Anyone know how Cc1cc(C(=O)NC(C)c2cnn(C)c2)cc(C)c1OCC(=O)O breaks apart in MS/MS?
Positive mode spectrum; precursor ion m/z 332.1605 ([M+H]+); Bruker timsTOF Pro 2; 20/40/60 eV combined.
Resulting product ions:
minor (up to 5%):
82.0660 / 83.0614 [C4H7N2+] / 91.0548 [C7H7+] / 110.0719 [C5H8N3+] / 120.0575 [C6H6N3+] / 121.0654 [C8H9O+] / 124.0871 [C6H10N3+]
moderate (5 to 30%):
149.0603 [C9H9O2+] / 207.0659 [C11H11O4+] / 332.1617 [C17H22N3O4+]
major (over 30%):
109.0766 [C6H9N2+]
